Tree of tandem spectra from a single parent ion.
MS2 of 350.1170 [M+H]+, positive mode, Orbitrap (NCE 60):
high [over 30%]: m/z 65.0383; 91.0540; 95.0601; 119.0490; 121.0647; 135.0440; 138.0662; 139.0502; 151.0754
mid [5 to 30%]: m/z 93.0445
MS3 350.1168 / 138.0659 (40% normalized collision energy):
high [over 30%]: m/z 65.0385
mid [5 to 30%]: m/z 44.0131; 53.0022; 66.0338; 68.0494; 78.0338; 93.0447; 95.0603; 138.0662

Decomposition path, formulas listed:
C16H20N3O4S+, minus C10H12O3S gives C6H8N3O+
Question: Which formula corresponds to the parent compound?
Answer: C16H19N3O4S
Question: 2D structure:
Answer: c1cc(C(C)NC(=O)c2ccc(C)nn2)cc(OC)c1S(C)(=O)=O
